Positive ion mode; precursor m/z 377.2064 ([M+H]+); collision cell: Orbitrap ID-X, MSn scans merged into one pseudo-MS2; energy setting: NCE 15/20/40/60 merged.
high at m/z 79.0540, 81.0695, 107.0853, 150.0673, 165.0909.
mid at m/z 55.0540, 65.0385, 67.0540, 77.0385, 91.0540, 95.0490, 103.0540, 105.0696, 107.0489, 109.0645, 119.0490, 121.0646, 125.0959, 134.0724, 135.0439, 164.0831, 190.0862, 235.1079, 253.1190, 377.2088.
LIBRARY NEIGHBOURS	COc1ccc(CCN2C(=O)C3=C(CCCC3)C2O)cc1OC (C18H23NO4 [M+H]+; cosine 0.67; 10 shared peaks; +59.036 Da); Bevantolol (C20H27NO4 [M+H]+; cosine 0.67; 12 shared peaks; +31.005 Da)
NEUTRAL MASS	376.1998
FORMULA	C20H28N2O5
DIAGNOSTIC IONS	91.0540 = benzyl/tropylium
SMILES	COc1ccc(CCNC(=O)C(=O)NC2CC3(COC(C)C3)C2)cc1OC
